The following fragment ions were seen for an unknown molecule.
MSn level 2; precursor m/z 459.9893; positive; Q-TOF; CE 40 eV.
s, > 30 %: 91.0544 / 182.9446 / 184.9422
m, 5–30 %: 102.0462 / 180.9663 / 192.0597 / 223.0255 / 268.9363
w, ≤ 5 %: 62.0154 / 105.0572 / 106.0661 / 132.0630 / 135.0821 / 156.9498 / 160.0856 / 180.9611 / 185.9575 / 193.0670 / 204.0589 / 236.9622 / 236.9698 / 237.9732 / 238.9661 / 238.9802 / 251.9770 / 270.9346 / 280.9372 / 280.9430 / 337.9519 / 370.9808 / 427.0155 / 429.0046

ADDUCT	[M+H]+
FORMULA	C18H14BrN5OS2
SMILES	Brc1ccc(-c2nnc(CSc3nnc(NCc4ccccc4)s3)o2)cc1
